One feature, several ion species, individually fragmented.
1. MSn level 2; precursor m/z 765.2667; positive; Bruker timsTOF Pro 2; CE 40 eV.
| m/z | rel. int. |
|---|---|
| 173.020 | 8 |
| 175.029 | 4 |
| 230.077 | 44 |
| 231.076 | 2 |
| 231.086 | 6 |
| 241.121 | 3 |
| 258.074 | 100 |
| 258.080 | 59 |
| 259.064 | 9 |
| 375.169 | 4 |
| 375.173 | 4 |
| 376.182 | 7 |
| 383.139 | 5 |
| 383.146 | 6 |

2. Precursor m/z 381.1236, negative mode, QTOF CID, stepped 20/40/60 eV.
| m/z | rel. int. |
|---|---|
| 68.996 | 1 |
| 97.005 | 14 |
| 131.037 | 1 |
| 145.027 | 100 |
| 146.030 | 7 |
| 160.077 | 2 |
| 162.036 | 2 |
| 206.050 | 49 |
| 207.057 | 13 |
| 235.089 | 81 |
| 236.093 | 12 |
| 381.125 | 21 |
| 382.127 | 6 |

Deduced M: 382.1297 from 765.2667 as [2M+H]+; 382.1309 from 381.1236 as [M-H]-.
Identify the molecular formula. C19H18F4N2O2. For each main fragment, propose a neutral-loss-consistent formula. from the [2M+H]+ precursor, 258.074 C12H11F3NO2+, 173.020 C8H4F3O+. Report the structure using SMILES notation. CCN(CC(=O)NCc1ccc(F)cc1)C(=O)c1ccccc1C(F)(F)F.
